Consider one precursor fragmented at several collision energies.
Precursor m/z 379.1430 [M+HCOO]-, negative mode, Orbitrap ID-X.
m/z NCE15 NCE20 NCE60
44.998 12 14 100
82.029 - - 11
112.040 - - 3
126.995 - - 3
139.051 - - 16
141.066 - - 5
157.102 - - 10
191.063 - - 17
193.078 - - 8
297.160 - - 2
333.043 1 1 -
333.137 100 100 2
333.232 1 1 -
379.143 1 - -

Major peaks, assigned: 333.137 C18H22ClN2O2-; 191.063 C12H12Cl-; 157.102 C12H13-; 139.051 C6H7N2O2-; 82.029 C4H4NO-. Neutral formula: C18H23ClN2O2. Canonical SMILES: O=C1CCC(C(=O)NCC2(c3ccc(Cl)cc3)CCCCC2)N1. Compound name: N-{[1-(4-chlorophenyl)cyclohexyl]methyl}-5-oxopyrrolidine-2-carboxamide.
